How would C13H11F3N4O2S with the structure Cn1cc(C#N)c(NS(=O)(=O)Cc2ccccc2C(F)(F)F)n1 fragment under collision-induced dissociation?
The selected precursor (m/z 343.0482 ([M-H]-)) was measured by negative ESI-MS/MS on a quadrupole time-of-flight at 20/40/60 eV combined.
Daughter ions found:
+++ [30-100%]: [119.0357 / 184.0061 / 343.0482]
++ [5-30%]: [92.0262 / 120.0437]
+ [0-5%]: [77.0149 / 90.0103 / 145.0271]
